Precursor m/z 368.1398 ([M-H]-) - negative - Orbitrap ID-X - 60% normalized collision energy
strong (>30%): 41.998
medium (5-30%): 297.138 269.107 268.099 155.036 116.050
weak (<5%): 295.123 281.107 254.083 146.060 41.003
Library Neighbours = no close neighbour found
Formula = C23H19N3O2
